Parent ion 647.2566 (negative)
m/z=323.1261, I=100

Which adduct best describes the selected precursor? [2M-H]-
What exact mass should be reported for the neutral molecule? 324.1321
Top-ranked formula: C15H20N2O6
MS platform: Bruker timsTOF Pro 2
Energy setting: 20 eV
CCS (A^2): 258.0
